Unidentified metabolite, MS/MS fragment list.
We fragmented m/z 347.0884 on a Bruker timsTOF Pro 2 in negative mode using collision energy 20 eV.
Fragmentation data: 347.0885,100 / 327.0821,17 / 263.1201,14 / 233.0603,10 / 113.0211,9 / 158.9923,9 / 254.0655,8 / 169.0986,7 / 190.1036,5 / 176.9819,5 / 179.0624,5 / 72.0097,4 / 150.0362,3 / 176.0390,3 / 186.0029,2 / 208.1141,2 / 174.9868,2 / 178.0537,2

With [M-H]- as the ion type, we get M = 347.0884 + 1.0073 = 348.0957.
Only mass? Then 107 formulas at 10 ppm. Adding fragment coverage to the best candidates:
C14H18F2N2O4S +0.4 ppm, 100%
C10H17FN8OS2 +1.7 ppm, 91%
C8H22FN6O2PS2 -3.0 ppm, 91%
C8H19F2N6O3PS +3.4 ppm, 93%
Record: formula C14H18F2N2O4S; mass accuracy +0.4 ppm; RDBE 6; chosen by fragment support.
Candidate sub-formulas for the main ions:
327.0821 C14H16FN2O4S-, loss of hydrogen fluoride (FH)
233.0603 C8H13N2O4S-, loss of C6H4F2
169.0986 C8H13N2O2-, loss of C6H4F2O2S
158.9923 C6H4FO2S-, loss of C8H13FN2O2
113.0211 C6H3F2-, loss of C8H14N2O4S
ID: O=C(CNS(=O)(=O)c1c(F)cccc1F)NCC1(O)CCCC1  FORMULA: C14H18F2N2O4S
